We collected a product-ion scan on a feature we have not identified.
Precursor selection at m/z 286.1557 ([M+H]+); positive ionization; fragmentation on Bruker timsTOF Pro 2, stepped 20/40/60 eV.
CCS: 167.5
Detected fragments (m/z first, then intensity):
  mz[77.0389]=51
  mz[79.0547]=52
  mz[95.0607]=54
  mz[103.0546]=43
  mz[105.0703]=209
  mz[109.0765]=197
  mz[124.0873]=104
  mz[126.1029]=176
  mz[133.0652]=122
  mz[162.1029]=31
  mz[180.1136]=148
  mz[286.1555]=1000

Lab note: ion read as [M+H]+, so M = 286.1557 - 1.0073 = 285.1484 Da.
20 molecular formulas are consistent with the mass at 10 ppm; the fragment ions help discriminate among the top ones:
C13H20FN3O3 -1.6 ppm, 100%
C16H19N3O2 +2.4 ppm, 100%
C9H16FN9O +7.9 ppm, 100%
C13H23N3O2S -9.4 ppm, 100%
Candidate C16H19N3O2 preferred (+2.4 ppm, RDBE 9); candidates such as C13H20FN3O3 achieve the same coverage only with more heteroatom kinds.
Observed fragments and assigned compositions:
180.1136 C9H14N3O+, loss of C7H6O
133.0652 C9H9O+, loss of C7H11N3O
126.1029 C6H12N3+, loss of C10H8O2
124.0873 C6H10N3+, loss of C10H10O2
109.0765 C6H9N2+, loss of C10H11NO2
105.0703 C8H9+, loss of C8H11N3O2
95.0607 C5H7N2+, loss of C11H13NO2
79.0547 C6H7+, loss of C10H13N3O2
77.0389 C6H5+, loss of C10H15N3O2; phenyl
Structural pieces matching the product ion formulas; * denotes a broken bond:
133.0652 *C1COc2ccccc2C1
126.1029 *Nc1c(C)nn(C)c1C
124.0873 *Nc1c(C)nn(C)c1C
109.0765 *c1c(C)nn(C)c1C
Taken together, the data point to N-(1,3,5-trimethyl-1H-pyrazol-4-yl)-3,4-dihydro-2H-1-benzopyran-3-carboxamide (C16H19N3O2; Cc1nn(C)c(C)c1NC(=O)C1COc2ccccc2C1).
